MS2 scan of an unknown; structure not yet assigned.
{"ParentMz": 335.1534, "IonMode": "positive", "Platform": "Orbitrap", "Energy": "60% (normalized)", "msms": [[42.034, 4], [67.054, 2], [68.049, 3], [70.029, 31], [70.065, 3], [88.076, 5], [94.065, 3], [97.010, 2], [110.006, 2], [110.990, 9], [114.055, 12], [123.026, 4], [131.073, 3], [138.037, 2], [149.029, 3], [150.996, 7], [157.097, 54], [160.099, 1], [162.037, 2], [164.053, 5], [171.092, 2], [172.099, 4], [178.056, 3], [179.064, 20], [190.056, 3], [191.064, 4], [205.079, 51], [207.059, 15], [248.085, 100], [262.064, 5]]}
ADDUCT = [M+H]+
NEUTRAL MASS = 334.1463
FRAGMENTS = 248.085 C12H14N3OS+; 205.079 C11H13N2S+; 179.064 C9H11N2S+; 157.097 C7H13N2O2+; 70.029 C3H4NO+
NEUTRAL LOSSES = C4H9NO (morpholine) to 248.085
FORMULA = C16H22N4O2S
GROUPS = urea; morpholine; thiophene; pyrazole
SMILES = c1(-c2c(C)nn(CCNC(=O)N3CCOCC3)c2C)ccsc1
